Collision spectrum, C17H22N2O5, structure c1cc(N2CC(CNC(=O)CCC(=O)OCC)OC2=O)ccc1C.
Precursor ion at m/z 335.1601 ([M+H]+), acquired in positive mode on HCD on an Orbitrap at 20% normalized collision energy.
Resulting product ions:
Mz: 101.0233 h: 18, Mz: 120.0808 h: 5, Mz: 129.0546 h: 30, Mz: 138.0550 h: 5, Mz: 146.0964 h: 96, Mz: 207.1130 h: 7, Mz: 245.1287 h: 9, Mz: 289.1186 h: 100
